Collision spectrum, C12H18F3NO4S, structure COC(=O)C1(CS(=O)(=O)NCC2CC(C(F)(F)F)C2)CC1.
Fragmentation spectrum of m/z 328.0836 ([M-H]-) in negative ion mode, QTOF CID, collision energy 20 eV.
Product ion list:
+++ above 30% of base peak:
248.091 / 296.058
++ 5-30%:
200.090
+ below 5%:
212.089 / 220.096 / 232.096 / 328.084
